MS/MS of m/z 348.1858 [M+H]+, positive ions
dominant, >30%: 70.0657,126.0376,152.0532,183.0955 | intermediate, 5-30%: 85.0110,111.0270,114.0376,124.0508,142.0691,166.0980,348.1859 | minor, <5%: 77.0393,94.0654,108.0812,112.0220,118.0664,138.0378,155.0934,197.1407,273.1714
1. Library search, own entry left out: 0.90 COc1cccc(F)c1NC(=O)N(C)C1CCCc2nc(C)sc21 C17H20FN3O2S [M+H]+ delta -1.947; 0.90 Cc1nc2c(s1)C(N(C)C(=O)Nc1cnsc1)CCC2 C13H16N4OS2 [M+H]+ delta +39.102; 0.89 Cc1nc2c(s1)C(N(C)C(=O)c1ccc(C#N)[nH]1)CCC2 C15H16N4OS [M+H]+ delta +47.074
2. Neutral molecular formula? C17H25N5OS
3. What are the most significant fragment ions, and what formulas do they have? 183.0955 C9H15N2S+; 166.0980 C8H12N3O+; 152.0532 C8H10NS+; 126.0376 C6H8NS+; 124.0508 C5H6N3O+; 114.0376 C5H8NS+; 111.0270 C6H7S+; 70.0657 C4H8N+
4. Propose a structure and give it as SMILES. Cc1nc2c(s1)C(N(C)C(=O)Nc1cn(C)nc1C(C)C)CCC2
5. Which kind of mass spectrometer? Bruker timsTOF Pro 2
6. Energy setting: 40 eV
7. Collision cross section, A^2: 189.8
